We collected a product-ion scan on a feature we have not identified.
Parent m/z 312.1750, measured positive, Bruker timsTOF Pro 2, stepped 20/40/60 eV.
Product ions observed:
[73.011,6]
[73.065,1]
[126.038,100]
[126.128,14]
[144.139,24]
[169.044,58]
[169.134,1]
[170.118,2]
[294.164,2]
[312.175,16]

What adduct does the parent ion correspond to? [M+H]+
Which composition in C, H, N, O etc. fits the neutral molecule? C15H25N3O2S
Proposed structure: Cc1cnc(C(C)NC(=O)N2CC(C)(C)OC(C)(C)C2)s1
